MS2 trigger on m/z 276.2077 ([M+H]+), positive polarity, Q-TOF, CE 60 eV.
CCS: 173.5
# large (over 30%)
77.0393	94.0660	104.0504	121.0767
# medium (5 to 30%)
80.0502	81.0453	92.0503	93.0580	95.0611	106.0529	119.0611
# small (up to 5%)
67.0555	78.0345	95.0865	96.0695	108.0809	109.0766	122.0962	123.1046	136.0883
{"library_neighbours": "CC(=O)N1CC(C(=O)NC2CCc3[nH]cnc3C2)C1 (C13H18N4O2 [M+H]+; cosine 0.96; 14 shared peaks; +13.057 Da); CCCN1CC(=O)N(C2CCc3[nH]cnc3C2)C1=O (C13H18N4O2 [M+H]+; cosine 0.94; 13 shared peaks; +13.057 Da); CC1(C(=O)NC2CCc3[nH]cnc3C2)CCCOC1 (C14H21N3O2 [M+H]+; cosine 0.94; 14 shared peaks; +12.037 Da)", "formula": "C16H25N3O", "precursor_ion": "C16H26N3O+", "fragments": "121.0767 C7H9N2+, 119.0611 C7H7N2+, 104.0504 C7H6N+, 95.0611 C5H7N2+, 94.0660 C6H8N+, 93.0580 C6H7N+, 92.0503 C6H6N+, 77.0393 C6H5+", "name": "1,2,2,3,3-pentamethyl-N-(4,5,6,7-tetrahydro-1H-1,3-benzodiazol-5-yl)cyclopropane-1-carboxamide", "smiles": "CC1(C)C(C)(C)C1(C)C(=O)NC1CCc2[nH]cnc2C1"}
